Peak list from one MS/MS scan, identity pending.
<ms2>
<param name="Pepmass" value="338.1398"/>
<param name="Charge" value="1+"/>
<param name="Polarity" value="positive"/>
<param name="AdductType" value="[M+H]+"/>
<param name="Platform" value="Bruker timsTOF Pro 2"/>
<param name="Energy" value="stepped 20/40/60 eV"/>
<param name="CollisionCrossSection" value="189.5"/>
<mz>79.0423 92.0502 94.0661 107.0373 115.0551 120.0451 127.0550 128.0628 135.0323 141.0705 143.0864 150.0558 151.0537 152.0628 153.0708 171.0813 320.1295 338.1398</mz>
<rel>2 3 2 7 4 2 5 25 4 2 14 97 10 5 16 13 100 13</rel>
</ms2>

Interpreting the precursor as [M+H]+ gives M = 338.1398 - 1.0073, i.e. 337.1325 Da.
Candidate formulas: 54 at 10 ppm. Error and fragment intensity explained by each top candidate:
C20H19NO4 +3.3 ppm, 96%
C10H17F2N7O4 +4.5 ppm, 93%
C15H20ClN5O2 +5.8 ppm, 96%
C14H20N5O3P +6.4 ppm, 97%
Candidate C20H19NO4 preferred (+3.3 ppm, RDBE 12); candidates such as C14H20N5O3P achieve the same coverage only with more heteroatom kinds.
Which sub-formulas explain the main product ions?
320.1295 C20H18NO3+, loss of water (H2O)
171.0813 C12H11O+, loss of C8H9NO3
153.0708 C12H9+, loss of C8H11NO4
151.0537 C12H7+, loss of C8H13NO4
150.0558 C8H8NO2+, loss of C12H12O2
143.0864 C11H11+, loss of C9H9NO4
128.0628 C10H8+, loss of C10H12NO4
Taken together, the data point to COc1cc(NC(=O)C2CC23CCc2ccccc23)ccc1C(=O)O (C20H19NO4).
